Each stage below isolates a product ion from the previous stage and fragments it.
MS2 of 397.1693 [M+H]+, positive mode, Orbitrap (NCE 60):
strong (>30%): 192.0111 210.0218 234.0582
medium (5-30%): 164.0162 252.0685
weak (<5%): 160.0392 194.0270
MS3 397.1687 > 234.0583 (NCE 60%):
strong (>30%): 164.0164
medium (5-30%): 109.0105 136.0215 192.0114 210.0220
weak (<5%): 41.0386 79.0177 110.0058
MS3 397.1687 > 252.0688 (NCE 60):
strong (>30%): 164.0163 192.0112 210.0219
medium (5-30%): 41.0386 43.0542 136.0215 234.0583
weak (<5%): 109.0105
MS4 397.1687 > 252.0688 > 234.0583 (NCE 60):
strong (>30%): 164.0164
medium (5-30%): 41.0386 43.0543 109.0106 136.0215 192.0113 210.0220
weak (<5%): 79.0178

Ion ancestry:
C21H25N4O2S+ -(C9H13N3)-> C12H12NO2S+
1. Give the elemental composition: C21H24N4O2S
2. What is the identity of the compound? 2-METHYL-5-PROPYL-3-[4-(PYRIDIN-2-YL)PIPERAZINE-1-CARBONYL]-4H,5H-THIENO[3,2-C]PYRIDIN-4-ONE
3. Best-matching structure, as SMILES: c1(C)sc2ccn(CCC)c(=O)c2c1C(=O)N1CCN(c2ccccn2)CC1
